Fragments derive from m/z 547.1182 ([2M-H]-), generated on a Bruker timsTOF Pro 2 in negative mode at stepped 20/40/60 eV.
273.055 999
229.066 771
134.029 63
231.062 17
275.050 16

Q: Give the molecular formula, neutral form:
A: C10H14N2O5S
Q: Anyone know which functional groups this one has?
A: carboxylic acid, sulfonamide, pyrrolidine
Q: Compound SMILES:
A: Cc1noc(C)c1S(=O)(=O)N1CCC(C(=O)O)C1
